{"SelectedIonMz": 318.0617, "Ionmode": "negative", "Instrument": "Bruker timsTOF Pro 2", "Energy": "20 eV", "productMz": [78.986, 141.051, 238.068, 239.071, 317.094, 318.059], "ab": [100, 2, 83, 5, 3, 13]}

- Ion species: [M-H]-
- Neutral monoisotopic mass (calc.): 319.0690
- Provide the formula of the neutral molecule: C13H15F2NO4S
- What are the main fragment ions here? 238.068 C12H10F2NO2-, 78.986 CH3O2S-
- Deduced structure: Cc1cc(F)c(CC(=O)NC2CS(=O)(=O)CC2O)cc1F
